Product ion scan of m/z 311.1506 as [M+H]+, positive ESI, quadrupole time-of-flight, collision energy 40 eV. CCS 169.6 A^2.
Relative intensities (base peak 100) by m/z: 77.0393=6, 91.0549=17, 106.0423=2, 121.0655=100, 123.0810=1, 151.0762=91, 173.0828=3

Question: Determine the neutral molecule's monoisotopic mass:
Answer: 310.1430
Question: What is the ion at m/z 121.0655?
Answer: C8H9O+
Question: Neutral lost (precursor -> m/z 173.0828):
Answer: C8H10O2
Question: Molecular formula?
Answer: C17H18N4O2
Question: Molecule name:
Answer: N-[(2,4-dimethoxyphenyl)methyl]-N-methylpyrido[2,3-b]pyrazin-6-amine
Question: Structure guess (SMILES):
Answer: COc1ccc(CN(C)c2ccc3nccnc3n2)c(OC)c1
